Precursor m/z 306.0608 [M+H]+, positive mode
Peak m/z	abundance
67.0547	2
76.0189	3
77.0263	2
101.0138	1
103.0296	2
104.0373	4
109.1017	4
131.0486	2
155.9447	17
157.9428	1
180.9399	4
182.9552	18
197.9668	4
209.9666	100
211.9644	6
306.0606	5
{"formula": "C14H16BrN3", "smiles": "N#Cc1cc(Br)cnc1N1CCC12CCCCC2", "name": "2-{1-azaspiro[3.5]nonan-1-yl}-5-bromopyridine-3-carbonitrile", "instrument": "Bruker timsTOF Pro 2", "collision_energy": "20/40/60 eV combined"}
